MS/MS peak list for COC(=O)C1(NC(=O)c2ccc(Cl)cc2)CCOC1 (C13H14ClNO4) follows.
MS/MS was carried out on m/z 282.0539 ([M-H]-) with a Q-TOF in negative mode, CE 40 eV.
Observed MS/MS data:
111.0005 100 C6H4Cl-
153.0111 9
167.0266 9
222.0321 9 C11H9ClNO2-
